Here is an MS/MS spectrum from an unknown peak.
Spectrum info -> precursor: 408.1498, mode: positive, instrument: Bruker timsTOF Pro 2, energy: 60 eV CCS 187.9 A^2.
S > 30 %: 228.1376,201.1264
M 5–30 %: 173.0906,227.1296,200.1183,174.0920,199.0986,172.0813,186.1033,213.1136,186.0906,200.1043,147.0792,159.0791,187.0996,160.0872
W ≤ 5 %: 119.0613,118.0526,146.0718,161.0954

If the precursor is [M+H]+, then M = 408.1498 - 1.0073 = 407.1425 Da.
Mass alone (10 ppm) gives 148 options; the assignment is C21H21N5O2S, error +2.3 ppm, RDBE 14.
Product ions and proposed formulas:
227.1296 C13H15N4+, loss of C8H7NO2S
213.1136 C12H13N4+, loss of C9H9NO2S
200.1183 C12H14N3+, loss of C9H8N2O2S
199.0986 C11H11N4+, loss of C10H11NO2S
186.1033 C11H12N3+, loss of C10H10N2O2S
Hit: 1-(4-cyanophenyl)-N-(3-{5H,6H,7H,8H,9H-[1,2,4]triazolo[4,3-a]azepin-3-yl}phenyl)methanesulfonamide, C21H21N5O2S, S(=O)(=O)(Cc1ccc(C#N)cc1)Nc1cccc(-c2nnc3n2CCCCC3)c1
